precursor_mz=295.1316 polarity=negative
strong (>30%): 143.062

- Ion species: [M-H]-
- What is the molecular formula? C15H16N6O
- Identify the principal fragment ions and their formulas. 143.062 C9H7N2-
- Single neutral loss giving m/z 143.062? C6H8N4O
- In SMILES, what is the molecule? CC(NC(=O)c1cc(-c2ccccc2)[nH]n1)c1nncn1C
- MS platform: Bruker timsTOF Pro 2
- Collision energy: 40 eV
- CCS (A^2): 184.9
